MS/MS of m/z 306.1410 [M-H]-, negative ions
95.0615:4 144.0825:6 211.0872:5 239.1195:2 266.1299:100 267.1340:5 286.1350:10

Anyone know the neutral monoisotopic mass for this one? 307.1496. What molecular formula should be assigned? C16H19F2N3O. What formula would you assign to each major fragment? 286.1350 C16H17FN3O-; 266.1299 C16H16N3O-; 211.0872 C13H11N2O-; 95.0615 C5H7N2-. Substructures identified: amide, secondary amine, benzene ring, indole, piperazine. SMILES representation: Cc1cc(C)c2cc(C(=O)N3CCNCC3C(F)F)[nH]c2c1. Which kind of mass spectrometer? Bruker timsTOF Pro 2. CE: 20 eV. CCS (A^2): 173.2.
